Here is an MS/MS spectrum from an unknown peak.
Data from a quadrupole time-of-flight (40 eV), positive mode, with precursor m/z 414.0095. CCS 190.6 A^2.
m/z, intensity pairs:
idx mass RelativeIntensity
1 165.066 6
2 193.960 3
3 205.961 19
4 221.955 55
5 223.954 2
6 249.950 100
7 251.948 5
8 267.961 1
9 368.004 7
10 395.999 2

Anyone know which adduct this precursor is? [M+H]+. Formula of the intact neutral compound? C18H12BrN3O4. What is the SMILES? Cn1c(=O)oc2cc(NC(=O)c3c(O)cnc4c(Br)cccc34)ccc21. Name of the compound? 8-bromo-3-hydroxy-N-(3-methyl-2-oxo-2,3-dihydro-1,3-benzoxazol-6-yl)quinoline-4-carboxamide.
